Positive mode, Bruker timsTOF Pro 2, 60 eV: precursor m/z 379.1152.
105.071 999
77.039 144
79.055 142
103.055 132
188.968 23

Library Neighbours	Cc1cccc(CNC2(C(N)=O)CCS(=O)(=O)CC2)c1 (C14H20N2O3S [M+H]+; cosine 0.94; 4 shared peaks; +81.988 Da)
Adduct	[M+H]+
Formula	C18H22N2O3S2
Precursor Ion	C18H23N2O3S2+
Rdbe	9
Groups	amide, sulfone, tertiary amine, benzene ring, pyrrolidine, thiophene
Smiles	N1(Cc2ccc(C)cc2)CCC(NC(=O)c2cc(S(C)(=O)=O)cs2)C1
